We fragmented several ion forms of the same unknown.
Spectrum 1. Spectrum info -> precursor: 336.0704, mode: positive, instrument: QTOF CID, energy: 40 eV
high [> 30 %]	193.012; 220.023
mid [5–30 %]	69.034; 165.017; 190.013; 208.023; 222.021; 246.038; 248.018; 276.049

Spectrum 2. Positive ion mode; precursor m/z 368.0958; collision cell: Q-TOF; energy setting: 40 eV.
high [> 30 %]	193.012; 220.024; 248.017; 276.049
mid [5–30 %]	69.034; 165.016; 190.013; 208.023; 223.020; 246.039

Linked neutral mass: 367.0893 from 336.0704 as [M+H-CH3OH]+; 367.0885 from 368.0958 as [M+H]+
Question: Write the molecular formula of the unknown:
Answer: C17H18FNO5S
Question: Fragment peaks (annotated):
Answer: from the [M+H-CH3OH]+ precursor, 248.018 C12H7FNO2S+, 220.023 C11H7FNOS+, 193.012 C10H6FOS+, 190.013 C10H5FNS+, 165.017 C9H6FS+
Question: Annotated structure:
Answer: COCc1c(C(=O)NC2(C(=O)OC)CCOC2)sc2cccc(F)c12
Question: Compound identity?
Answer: methyl 3-[4-fluoro-3-(methoxymethyl)-1-benzothiophene-2-amido]oxolane-3-carboxylate
